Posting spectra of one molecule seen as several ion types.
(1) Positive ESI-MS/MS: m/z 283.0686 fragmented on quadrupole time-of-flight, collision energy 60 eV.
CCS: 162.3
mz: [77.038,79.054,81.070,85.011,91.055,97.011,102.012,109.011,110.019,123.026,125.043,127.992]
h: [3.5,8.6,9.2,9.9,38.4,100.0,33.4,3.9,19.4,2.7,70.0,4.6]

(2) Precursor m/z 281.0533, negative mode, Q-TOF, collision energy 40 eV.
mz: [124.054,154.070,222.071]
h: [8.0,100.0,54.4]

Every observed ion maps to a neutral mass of 282.0613 from 283.0686 as [M+H]+; 282.0606 from 281.0533 as [M-H]-.
{"formula": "C11H14N4OS2", "fragments": "from the [M-H]- precursor, 154.070 C8H12NS-", "name": "1-methyl-1-[1-(5-methylthiophen-2-yl)ethyl]-3-(1,3,4-thiadiazol-2-yl)urea", "smiles": "Cc1ccc(C(C)N(C)C(=O)Nc2nncs2)s1"}
